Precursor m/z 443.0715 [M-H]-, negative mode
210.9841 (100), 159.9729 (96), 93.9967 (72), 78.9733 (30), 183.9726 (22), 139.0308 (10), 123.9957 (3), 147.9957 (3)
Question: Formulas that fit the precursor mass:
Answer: C18H22Cl2N4O3S (-0.4 ppm), C27H21ClS2 (+3.3 ppm), C12H22FN6O5PS2 (-6.1 ppm); 367 CHNOPSFCl formulas within 10 ppm
Question: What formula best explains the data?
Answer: C18H22Cl2N4O3S
Question: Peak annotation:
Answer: 210.9841 C9H5Cl2N2-; 139.0308 C9H3N2-; 93.9967 CH4NO2S-; 78.9733 HNO2S-
Question: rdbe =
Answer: 9
Question: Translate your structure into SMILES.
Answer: CS(=O)(=O)NC1(CNC(=O)c2ccn(-c3ccc(Cl)c(Cl)c3)n2)CCCCC1
Question: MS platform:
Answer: Bruker timsTOF Pro 2
Question: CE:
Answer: 60 eV
Question: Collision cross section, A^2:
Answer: 206.5
